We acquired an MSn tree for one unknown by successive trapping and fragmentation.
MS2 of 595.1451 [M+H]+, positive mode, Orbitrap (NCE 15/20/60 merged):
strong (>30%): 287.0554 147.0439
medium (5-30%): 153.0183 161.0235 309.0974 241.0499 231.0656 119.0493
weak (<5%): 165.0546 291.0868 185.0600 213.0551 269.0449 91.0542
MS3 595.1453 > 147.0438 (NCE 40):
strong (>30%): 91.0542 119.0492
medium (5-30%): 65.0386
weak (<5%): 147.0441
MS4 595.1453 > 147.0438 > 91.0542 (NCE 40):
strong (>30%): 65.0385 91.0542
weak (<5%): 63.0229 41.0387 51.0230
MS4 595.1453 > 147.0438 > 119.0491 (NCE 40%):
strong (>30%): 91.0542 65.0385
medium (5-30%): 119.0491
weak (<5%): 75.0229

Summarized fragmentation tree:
C30H27O13+ -(C21H20O11)-> C9H7O2+ -(C2O2)-> C7H7+
C30H27O13+ -(C21H20O11)-> C9H7O2+ -(CO)-> C8H7O+
- Molecular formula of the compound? C30H26O13
- Is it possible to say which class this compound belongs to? Flavonoid glycosides
- Propose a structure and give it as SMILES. O=C(C=Cc1ccc(O)cc1)OCC1OC(Oc2ccc3c(=O)cc(-c4ccc(O)c(O)c4)oc3c2O)C(O)C(O)C1O
